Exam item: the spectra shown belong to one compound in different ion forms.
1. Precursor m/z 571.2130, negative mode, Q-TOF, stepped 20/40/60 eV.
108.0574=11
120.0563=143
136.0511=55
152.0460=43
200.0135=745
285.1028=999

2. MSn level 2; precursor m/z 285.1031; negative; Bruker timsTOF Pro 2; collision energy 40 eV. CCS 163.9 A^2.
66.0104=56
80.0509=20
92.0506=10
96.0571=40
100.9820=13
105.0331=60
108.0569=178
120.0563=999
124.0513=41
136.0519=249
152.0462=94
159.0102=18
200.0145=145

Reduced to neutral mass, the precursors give 286.1101 from 571.2130 as [2M-H]-, 286.1104 from 285.1031 as [M-H]-.
{"formula": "C11H18N4O3S", "fragments": "from the [M-H]- precursor, 200.0145 C6H6N3O3S-; 96.0571 C4H6N3-; 66.0104 C2N3-", "smiles": "CCc1nnc(S(=O)(=O)CC(=O)N2CCCCC2)[nH]1", "name": "2-[(5-ethyl-4H-1,2,4-triazol-3-yl)sulfonyl]-1-(piperidin-1-yl)ethan-1-one"}
